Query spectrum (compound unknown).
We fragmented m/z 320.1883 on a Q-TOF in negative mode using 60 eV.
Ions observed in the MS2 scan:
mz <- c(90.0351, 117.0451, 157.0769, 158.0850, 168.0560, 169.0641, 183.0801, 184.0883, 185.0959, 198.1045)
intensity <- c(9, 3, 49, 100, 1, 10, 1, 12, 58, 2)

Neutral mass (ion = [M-H]-): 320.1883 + 1.0073 = 321.1956 Da.
For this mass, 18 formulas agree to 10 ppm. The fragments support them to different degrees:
C19H23N5 +0.7 ppm, 100%
C16H24FN5O -2.8 ppm, 99%
C18H28ClN3 -5.0 ppm, 89%
C16H27N5S -9.8 ppm, 99%
The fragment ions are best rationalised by C19H23N5 (delta +0.7 ppm, RDBE 11).
Here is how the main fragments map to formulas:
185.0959 C11H11N3-, loss of C8H11N2
184.0883 C11H10N3-, loss of C8H12N2
169.0641 C10H7N3-, loss of C9H15N2
158.0850 C10H10N2-, loss of C9H12N3
157.0769 C10H9N2-, loss of C9H13N3
Fragment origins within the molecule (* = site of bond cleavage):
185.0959 *Nc1cccc(-c2nc(C)c(C)[nH]2)c1
184.0883 *Nc1cccc(-c2nc(C)c(C)[nH]2)c1
Identified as N-[(3-cyclopropyl-1-methyl-1H-pyrazol-4-yl)methyl]-3-(4,5-dimethyl-1H-imidazol-2-yl)aniline (C19H23N5); SMILES: N(Cc1cn(C)nc1C1CC1)c1cccc(-c2nc(C)c(C)[nH]2)c1
